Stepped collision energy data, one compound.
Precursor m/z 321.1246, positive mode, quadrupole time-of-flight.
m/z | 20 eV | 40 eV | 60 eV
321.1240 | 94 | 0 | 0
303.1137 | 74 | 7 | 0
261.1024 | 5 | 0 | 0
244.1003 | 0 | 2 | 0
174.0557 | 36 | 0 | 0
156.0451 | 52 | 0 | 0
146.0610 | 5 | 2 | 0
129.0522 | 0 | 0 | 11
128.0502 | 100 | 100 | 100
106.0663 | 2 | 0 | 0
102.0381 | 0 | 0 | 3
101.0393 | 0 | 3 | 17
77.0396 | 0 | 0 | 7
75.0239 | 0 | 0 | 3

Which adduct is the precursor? [M+H]+
Annotated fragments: 303.1137 C19H15N2O2+; 174.0557 C10H8NO2+; 156.0451 C10H6NO+; 128.0502 C9H6N+; 101.0393 C8H5+
What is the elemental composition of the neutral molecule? C19H16N2O3
Compound: 3-[4-(isoquinoline-1-amido)phenyl]propanoic acid
Identify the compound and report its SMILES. c1cc(NC(=O)c2nccc3ccccc23)ccc1CCC(=O)O
